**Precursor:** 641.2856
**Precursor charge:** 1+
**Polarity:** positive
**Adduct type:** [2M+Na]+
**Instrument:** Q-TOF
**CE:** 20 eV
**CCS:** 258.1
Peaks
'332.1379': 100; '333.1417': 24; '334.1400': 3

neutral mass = 309.1477
formula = C18H19N3O2
